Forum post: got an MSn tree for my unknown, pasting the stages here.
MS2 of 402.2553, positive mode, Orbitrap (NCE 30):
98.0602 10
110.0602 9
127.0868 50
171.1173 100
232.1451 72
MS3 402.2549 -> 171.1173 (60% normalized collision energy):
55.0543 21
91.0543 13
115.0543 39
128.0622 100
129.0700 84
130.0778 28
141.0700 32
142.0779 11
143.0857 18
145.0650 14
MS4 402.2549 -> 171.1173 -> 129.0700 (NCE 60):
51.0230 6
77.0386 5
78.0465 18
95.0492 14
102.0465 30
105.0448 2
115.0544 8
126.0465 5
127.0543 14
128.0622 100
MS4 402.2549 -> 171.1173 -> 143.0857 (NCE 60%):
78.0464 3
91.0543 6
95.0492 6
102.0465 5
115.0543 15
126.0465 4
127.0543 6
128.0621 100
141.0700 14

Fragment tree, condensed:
C26H32N3O+ -(C13H17N3O)-> C13H15+ -(C3H6)-> C10H9+
C26H32N3O+ -(C13H17N3O)-> C13H15+ -(C2H4)-> C11H11+
Adduct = [M+H]+
Formula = C26H31N3O
Class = Imidazolidines
Smiles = O=C1NCN(c2ccccc2)C12CCN(C1CCC3CCCc4cccc1c43)CC2
